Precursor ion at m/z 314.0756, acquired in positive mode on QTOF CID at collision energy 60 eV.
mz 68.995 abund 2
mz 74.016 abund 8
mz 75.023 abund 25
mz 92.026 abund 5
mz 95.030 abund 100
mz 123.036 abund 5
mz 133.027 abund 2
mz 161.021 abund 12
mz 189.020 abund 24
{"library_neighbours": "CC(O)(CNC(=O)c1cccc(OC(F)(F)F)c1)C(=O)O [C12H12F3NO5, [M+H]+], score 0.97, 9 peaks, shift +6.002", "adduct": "[M+H]+", "neutral_mass": "313.0674", "formula": "C13H10F3N3O3", "precursor_ion": "C13H11F3N3O3+", "fragments": "161.021 C7H4F3O+, 75.023 C6H3+", "smiles": "Cc1cc(NC(=O)c2ccc(OC(F)(F)F)cc2)nc(=O)[nH]1"}
